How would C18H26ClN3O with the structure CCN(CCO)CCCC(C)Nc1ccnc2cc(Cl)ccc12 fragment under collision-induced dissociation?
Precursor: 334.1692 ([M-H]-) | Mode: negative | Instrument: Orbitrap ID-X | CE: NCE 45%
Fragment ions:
{68.0501 <2> C4H6N- / 162.0112 <2> C9H5ClN- / 177.0220 <100> C9H6ClN2- / 203.0376 <9> C11H8ClN2- / 334.1696 <7> C18H25ClN3O-}
